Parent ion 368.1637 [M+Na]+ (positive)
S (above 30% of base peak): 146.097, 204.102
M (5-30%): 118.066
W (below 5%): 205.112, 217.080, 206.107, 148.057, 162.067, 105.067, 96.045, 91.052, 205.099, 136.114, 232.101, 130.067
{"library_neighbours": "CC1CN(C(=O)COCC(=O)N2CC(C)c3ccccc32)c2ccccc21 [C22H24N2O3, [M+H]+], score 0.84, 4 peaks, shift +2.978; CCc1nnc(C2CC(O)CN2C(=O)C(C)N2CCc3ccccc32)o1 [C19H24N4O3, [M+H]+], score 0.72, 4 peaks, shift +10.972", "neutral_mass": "345.1740", "formula": "C20H24FNO3", "fragments": "204.102 C12H14NO2+; 148.057 C9H7FN+; 146.097 C10H12N+; 118.066 C8H8N+", "smiles": "Cc1cc(C)cc(OCC(=O)NCC(CO)Cc2ccc(F)cc2)c1", "instrument": "Bruker timsTOF Pro 2", "collision_energy": "40 eV", "ccs": "189.6"}
